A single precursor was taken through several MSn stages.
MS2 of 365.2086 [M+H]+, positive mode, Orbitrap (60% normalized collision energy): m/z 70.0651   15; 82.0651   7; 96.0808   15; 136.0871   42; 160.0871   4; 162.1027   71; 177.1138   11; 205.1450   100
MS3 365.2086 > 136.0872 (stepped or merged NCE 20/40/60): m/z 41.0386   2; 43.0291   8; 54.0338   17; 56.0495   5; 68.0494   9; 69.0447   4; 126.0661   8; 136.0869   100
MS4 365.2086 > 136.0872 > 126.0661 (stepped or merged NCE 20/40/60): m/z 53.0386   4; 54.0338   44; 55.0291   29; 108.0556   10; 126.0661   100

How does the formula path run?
C20H25N6O+ -(C13H15N3O)-> C7H10N3+
Q: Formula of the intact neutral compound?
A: C20H24N6O
Q: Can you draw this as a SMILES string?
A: c1ccc(-c2noc(CCN3CCCC(c4n[nH]c(C5CC5)n4)C3)n2)cc1
